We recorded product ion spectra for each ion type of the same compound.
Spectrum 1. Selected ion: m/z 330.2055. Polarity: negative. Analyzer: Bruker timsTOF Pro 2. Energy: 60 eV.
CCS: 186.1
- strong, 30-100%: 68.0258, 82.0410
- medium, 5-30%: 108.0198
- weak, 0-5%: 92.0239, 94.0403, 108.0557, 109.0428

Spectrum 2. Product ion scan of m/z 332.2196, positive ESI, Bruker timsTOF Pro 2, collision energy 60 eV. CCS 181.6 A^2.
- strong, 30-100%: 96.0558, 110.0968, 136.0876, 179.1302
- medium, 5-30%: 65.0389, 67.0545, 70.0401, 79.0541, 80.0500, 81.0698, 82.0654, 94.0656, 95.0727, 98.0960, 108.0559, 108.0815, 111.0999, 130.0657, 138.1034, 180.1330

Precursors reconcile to 331.2128 from 330.2055 as [M-H]-, 331.2123 from 332.2196 as [M+H]+.
Q: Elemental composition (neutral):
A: C16H25N7O
Q: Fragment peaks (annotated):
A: from the [M-H]- precursor, 108.0198 C4H2N3O-; 82.0410 C3H4N3-; 68.0258 C2H2N3-
Q: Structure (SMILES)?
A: CC(C)n1nccc1NC(=O)CN1CCCC(Cn2cncn2)C1
